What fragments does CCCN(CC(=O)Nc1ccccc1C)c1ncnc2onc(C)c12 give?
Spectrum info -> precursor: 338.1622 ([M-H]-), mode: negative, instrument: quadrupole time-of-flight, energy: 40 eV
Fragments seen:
strong: 119.0484; 147.0312; 161.0470; 164.0825; 191.0936 | medium: 106.0662; 122.0356; 147.0432
